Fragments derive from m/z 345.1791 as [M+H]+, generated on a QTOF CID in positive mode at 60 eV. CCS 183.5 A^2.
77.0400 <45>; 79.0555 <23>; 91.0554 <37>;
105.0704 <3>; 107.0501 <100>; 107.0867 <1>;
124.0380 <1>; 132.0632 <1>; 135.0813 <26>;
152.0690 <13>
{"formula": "C17H23F3N2O2", "smiles": "CCOc1cccc(CNC2CCC(C(F)(F)F)N(C(C)=O)C2)c1", "name": "1-(5-{[(3-ethoxyphenyl)methyl]amino}-2-(trifluoromethyl)piperidin-1-yl)ethan-1-one"}
